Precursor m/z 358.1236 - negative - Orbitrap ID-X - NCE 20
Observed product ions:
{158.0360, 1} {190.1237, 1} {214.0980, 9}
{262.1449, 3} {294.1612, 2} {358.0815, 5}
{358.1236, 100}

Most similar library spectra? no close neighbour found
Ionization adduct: [M-H]-
Deduce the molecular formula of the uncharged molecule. C18H21N3O3S
Contained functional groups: amide; sulfone; aniline nitrogen; benzene ring; pyridine
Proposed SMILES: CN(c1ccccc1)c1ccc(C(=O)NC2CCS(=O)(=O)CC2)cn1
